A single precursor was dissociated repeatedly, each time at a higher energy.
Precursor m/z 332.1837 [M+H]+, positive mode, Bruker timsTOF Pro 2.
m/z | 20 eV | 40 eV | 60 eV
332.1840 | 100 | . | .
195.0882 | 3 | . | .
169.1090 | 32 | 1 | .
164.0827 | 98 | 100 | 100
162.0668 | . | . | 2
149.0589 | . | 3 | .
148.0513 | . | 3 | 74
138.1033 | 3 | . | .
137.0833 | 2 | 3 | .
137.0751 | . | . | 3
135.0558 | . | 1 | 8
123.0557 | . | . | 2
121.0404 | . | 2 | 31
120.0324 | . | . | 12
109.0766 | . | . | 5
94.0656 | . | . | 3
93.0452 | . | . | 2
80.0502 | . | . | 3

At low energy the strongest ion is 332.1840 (C15H22N7O2+), but at high energy 164.0827 (C8H10N3O+) outgrows it.
1. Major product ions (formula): 169.1090 C7H13N4O+; 164.0827 C8H10N3O+; 148.0513 C7H6N3O+; 121.0404 C6H5N2O+
2. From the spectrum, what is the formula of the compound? C15H21N7O2
3. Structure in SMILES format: COC1CN(C(=O)Nc2cncc(N(C)C)c2)CC1c1c[nH]nn1
4. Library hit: rac-(3R,4R)-N-[5-(dimethylamino)pyridin-3-yl]-3-methoxy-4-(1H-1,2,3-triazol-4-yl)pyrrolidine-1-carboxamide
